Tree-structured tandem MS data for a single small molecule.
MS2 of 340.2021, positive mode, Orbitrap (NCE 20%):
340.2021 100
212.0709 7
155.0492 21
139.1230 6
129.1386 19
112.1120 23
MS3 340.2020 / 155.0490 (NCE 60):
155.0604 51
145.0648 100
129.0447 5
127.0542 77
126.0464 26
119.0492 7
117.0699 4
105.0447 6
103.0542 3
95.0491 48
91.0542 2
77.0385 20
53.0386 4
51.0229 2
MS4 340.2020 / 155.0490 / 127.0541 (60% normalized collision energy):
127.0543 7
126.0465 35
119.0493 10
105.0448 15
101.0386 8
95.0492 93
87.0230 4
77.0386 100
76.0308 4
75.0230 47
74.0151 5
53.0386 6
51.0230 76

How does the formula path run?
C20H26N3O2+, minus C9H19N3O gives C11H7O+, minus CO gives C10H7+
1. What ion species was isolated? [M+H]+
2. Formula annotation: C20H25N3O2
3. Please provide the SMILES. C(NC(=O)c1ccc2ccccc2c1)C(=O)NCC1CCN(C)CC1
